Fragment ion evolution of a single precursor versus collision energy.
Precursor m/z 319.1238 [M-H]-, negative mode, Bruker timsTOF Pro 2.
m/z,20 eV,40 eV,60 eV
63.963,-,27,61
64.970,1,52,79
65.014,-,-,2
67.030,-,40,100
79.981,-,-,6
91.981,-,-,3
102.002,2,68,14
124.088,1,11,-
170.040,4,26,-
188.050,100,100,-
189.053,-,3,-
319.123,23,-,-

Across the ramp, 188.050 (C6H10N3O2S-) is the base peak at the low end and 67.030 (C3H3N2-) at the high end.
Q: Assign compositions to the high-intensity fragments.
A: 188.050 C6H10N3O2S-; 170.040 C6H8N3OS-; 124.088 C6H10N3-; 102.002 C3H4NOS-; 67.030 C3H3N2-; 64.970 HO2S-; 63.963 O2S-
Q: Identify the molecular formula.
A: C15H20N4O2S
Q: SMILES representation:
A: O=S(=O)(NCCCn1cccn1)N1CCc2ccccc2C1
